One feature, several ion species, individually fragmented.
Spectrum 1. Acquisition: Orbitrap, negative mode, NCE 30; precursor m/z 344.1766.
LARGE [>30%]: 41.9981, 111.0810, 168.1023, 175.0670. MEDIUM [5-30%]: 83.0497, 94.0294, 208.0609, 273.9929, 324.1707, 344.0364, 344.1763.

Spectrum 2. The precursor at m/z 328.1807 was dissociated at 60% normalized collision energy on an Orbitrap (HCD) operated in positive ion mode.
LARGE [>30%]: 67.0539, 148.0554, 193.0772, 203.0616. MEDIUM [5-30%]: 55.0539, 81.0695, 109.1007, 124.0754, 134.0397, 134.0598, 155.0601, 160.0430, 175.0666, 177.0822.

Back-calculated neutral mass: 345.1839 from 344.1766 as [M-H]-, 345.1840 from 328.1807 as [M+H-H2O]+.
formula: C19H24FN3O2
fragments: from the [M+H-H2O]+ precursor, 203.0616 C11H8FN2O+; 177.0822 C10H10FN2+; 148.0554 C9H7FN+; 134.0397 C8H5FN+; 67.0539 C5H7+
smiles: Cn1cc(-c2ccc(F)c(C(=O)NCC3(C)CCCCC3O)c2)cn1
